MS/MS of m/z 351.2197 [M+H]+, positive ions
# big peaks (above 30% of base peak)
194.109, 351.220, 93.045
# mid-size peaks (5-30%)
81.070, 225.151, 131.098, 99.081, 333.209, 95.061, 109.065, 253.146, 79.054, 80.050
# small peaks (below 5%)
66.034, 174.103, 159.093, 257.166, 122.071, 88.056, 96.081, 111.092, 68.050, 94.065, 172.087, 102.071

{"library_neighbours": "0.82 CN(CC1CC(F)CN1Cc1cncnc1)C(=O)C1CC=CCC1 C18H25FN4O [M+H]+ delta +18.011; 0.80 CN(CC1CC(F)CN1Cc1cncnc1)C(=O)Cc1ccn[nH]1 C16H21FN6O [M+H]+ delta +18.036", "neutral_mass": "350.2118", "formula": "C18H27FN4O2", "smiles": "CN(CC1CC(F)CN1Cc1cncnc1)C(=O)C1(O)CCCCC1", "instrument": "Bruker timsTOF Pro 2", "collision_energy": "20/40/60 eV combined", "ccs": "181.2"}
